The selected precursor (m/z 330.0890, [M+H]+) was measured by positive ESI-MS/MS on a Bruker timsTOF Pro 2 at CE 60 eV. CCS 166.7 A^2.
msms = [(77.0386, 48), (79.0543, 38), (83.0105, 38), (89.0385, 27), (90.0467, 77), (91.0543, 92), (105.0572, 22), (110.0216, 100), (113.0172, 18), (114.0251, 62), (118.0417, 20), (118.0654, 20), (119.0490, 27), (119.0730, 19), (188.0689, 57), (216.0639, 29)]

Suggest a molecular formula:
C14H14F3N3OS
Suggested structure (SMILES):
Cn1ccnc1SCc1cccc(C(=O)NCC(F)(F)F)c1
